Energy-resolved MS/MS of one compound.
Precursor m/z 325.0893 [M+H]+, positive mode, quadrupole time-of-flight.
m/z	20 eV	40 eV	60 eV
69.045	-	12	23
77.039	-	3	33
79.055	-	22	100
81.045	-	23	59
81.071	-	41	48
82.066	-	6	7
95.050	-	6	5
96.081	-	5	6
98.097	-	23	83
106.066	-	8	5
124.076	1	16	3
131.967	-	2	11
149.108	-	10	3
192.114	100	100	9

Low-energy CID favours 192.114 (C10H14N3O+), whereas high-energy CID favours 79.055 (C6H7+).
{"fragments": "192.114 C10H14N3O+, 149.108 C9H13N2+, 131.967 C4H3ClNS+, 124.076 C7H10NO+, 98.097 C6H12N+, 81.071 C6H9+, 81.045 C4H5N2+, 79.055 C6H7+", "formula": "C14H17ClN4OS", "smiles": "O=C(Nc1ccsc1Cl)N1CCC(Cn2cccn2)CC1", "name": "N-(2-chlorothiophen-3-yl)-4-[(1H-pyrazol-1-yl)methyl]piperidine-1-carboxamide"}
